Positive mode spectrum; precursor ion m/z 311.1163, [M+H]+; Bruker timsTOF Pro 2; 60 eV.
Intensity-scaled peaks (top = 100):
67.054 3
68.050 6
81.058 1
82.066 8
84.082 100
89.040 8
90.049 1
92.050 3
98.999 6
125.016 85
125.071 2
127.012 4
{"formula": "C15H19ClN2O3", "groups": "carboxylic acid, amide, secondary amine, benzene ring, pyrrolidine, aryl chloride", "smiles": "C1CC(C)(NCC(=O)O)CN1C(=O)Cc1cccc(Cl)c1"}
